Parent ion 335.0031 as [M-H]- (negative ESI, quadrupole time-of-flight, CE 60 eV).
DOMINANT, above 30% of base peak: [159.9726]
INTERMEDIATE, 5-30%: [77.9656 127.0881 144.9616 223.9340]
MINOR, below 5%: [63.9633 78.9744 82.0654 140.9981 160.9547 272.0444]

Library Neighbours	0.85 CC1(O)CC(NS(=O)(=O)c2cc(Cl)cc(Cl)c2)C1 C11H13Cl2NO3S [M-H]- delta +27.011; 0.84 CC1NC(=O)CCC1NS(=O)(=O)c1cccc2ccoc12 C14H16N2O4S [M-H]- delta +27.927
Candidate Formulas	C12H14Cl2N2O3S (+0.5 ppm), C15H12O5S2 (-6.7 ppm), C11H9FO11 (-7.5 ppm), C7H5F5N4O6 (-7.6 ppm); 116 CHNOPSFCl formulas within 10 ppm
Formula	C12H14Cl2N2O3S
Groups	amide, sulfonamide, benzene ring, aryl chloride
Smiles	NC(=O)C1(NS(=O)(=O)c2cc(Cl)cc(Cl)c2)CCCC1
